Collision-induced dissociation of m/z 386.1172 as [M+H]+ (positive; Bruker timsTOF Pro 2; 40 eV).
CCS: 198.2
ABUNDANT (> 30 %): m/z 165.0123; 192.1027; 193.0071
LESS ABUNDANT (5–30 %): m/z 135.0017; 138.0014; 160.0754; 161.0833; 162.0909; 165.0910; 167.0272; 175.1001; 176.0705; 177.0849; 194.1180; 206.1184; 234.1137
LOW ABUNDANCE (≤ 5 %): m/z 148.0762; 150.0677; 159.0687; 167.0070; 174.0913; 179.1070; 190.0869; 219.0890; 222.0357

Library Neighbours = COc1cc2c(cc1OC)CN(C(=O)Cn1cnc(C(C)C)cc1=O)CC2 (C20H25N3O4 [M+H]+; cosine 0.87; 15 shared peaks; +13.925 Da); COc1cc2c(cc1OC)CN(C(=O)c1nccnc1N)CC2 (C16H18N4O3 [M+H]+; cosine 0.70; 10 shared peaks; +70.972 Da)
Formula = C19H19N3O4S
Fragments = 206.1184 C12H16NO2+; 194.1180 C11H16NO2+; 193.0071 C8H5N2O2S+; 192.1027 C11H14NO2+; 176.0705 C10H10NO2+; 165.0123 C7H5N2OS+; 161.0833 C10H11NO+; 135.0017 C6H3N2S+
Groups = amide; methoxy; benzene ring; thiophene; pyrimidine
Smiles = COc1cc2c(cc1OC)CN(C(=O)Cn1cnc3sccc3c1=O)CC2
